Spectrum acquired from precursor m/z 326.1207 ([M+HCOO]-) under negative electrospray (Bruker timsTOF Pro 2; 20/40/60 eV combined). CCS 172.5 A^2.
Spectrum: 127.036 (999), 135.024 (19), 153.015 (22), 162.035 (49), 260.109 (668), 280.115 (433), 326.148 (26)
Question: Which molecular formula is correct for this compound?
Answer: C15H17F2NO2
Question: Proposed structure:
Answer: O=C(Cc1cccc(F)c1F)NC1CC12CCOCC2
Question: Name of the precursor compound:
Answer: 2-(2,3-difluorophenyl)-N-{6-oxaspiro[2.5]octan-1-yl}acetamide
